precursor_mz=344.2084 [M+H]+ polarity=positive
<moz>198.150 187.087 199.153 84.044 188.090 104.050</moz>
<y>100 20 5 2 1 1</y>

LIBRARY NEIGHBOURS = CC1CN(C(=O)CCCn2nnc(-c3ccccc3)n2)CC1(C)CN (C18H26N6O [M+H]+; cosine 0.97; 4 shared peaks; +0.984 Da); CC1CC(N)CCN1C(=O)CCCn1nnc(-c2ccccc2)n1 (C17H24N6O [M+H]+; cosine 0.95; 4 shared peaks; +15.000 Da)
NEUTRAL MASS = 343.2008
CANDIDATE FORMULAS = C18H25N5O2 (+0.9 ppm), C15H29ClF3N3 (+2.7 ppm), C10H29N7O4S (+2.8 ppm), C13H25F4N5O (+4.7 ppm), C13H31FN3O4P (-7.3 ppm); 28 CHNOPSFCl formulas within 10 ppm
FORMULA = C18H25N5O2
SMILES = C1(CO)CCCN(C(=O)CCCn2nnc(-c3ccccc3)n2)CC1
INSTRUMENT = Bruker timsTOF Pro 2
COLLISION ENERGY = 20/40/60 eV combined
CCS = 259.7
